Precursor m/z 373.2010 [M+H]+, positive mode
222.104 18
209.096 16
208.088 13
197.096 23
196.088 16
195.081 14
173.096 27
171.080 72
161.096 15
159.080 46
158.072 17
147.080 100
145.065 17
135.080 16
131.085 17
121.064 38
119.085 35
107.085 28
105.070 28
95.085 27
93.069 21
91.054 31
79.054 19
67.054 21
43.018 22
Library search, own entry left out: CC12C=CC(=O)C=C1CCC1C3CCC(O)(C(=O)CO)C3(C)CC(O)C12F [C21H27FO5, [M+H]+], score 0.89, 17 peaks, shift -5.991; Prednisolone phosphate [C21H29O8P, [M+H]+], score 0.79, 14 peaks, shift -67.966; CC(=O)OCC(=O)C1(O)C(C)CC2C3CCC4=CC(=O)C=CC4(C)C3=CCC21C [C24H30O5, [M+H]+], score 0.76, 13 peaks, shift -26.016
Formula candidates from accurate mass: C22H28O5 (+0.1 ppm), C13H30F2N6S2 (-1.1 ppm), C15H26ClFN8 (-4.2 ppm); 30 CHNOPSFCl formulas within 5 ppm
Empirical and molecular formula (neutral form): C22H28O5
Main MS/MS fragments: 171.080 C12H11O+, 159.080 C11H11O+, 147.080 C10H11O+
Class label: Lipids and lipid-like molecules > Steroids and steroid derivatives > Hydroxysteroids
SMILES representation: CC1CC2C3CCC4=CC(=O)C=CC4(C)C3C(=O)CC2(C)C1(O)C(=O)CO
Identify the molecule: meprednisone
Which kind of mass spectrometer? Orbitrap ID-X
Collision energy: NCE 60%
